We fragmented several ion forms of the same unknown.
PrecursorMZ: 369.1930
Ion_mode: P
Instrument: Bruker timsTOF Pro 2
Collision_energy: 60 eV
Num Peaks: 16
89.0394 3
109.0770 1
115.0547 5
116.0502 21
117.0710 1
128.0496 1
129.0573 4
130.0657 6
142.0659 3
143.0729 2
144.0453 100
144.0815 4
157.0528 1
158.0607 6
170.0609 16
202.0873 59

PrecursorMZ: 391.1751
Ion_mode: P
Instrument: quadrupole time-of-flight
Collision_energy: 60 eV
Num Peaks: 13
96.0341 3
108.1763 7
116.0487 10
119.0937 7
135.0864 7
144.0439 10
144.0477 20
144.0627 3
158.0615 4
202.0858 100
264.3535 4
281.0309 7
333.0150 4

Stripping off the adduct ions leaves 368.1857 from 369.1930 as [M+H]+; 368.1859 from 391.1751 as [M+Na]+.
Q: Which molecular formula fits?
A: C20H24N4O3
Q: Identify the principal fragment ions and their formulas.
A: from the [M+Na]+ precursor, 202.0858 C12H12NO2+; 158.0615 C10H8NO+; 144.0439 C9H6NO+; 116.0487 C8H6N+
Q: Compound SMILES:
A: n1c(C2(NC(=O)c3cn(CCOC)c4ccccc34)CCCC2)noc1C
